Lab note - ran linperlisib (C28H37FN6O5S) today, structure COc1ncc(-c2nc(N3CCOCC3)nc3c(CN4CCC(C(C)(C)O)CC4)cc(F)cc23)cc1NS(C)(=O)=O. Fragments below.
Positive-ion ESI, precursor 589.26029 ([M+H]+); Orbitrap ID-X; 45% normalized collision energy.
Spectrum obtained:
STRONG (above 30% of base peak): 446.12859 | MEDIUM (5-30%): 337.13315, 338.14078 [C18H17FN5O+], 352.12021 [C18H15FN5O2+], 366.13562 [C19H17FN5O2+], 367.14331 | WEAK (below 5%): 284.11932 [C16H15FN3O+], 336.12521 [C18H15FN5O+]
